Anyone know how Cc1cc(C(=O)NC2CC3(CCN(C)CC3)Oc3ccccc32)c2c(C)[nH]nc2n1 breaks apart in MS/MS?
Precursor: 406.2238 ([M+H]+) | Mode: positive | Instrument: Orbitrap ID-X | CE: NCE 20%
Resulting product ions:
# SHORT
295.1193
# MEDIUM
406.2239; 112.1120; 44.0495
# TALL
216.1385
